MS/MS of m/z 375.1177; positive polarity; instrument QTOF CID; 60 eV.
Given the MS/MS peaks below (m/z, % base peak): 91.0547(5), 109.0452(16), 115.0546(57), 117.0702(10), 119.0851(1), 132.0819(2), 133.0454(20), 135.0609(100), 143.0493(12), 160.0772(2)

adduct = [M+H]+
neutral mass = 374.1100
fragments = 143.0493 C10H7O+, 135.0609 C9H8F+, 133.0454 C9H6F+, 115.0546 C9H7+, 109.0452 C7H6F+
diagnostic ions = 109.0452 = fluorobenzyl; 91.0547 = benzyl/tropylium
formula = C19H19FN2O3S
rdbe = 11
name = N-(5-fluoro-2,3-dihydro-1H-inden-1-yl)-7-sulfamoyl-2,3-dihydro-1H-indene-5-carboxamide
smiles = NS(=O)(=O)c1cc(C(=O)NC2CCc3cc(F)ccc32)cc2c1CCC2
